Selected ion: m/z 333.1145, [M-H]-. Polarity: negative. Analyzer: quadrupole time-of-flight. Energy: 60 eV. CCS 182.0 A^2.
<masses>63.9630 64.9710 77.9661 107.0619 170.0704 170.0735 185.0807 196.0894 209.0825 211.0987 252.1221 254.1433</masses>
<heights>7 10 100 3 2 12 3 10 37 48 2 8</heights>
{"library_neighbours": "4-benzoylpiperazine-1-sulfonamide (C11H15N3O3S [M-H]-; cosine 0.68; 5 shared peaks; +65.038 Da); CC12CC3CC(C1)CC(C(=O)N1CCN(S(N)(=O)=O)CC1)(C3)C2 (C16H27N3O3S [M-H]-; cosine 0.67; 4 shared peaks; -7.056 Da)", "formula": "C14H18N6O2S", "rdbe": "9", "smiles": "NS(=O)(=O)NCCNc1nc(-c2cccnc2)nc2c1CCC2"}
